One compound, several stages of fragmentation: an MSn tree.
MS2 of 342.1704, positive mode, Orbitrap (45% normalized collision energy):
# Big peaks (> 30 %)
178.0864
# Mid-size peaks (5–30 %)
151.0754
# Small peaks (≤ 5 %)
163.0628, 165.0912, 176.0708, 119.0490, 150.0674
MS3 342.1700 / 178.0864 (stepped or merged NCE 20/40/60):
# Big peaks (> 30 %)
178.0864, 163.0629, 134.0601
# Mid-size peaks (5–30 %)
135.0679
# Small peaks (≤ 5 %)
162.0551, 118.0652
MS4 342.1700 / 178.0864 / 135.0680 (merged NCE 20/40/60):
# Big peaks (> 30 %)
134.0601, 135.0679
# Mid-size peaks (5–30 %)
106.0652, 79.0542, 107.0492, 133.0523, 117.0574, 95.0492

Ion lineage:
C20H24NO4+, minus C10H12O2 gives C10H12NO2+, minus C2H3O gives C8H9NO+
adduct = [M+H]+
formula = C20H23NO4
class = Protoberberine alkaloids and derivatives
smiles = COc1cc2c(cc1O)CCN1Cc3c(ccc(OC)c3OC)CC21
name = (+)-Corypalmine
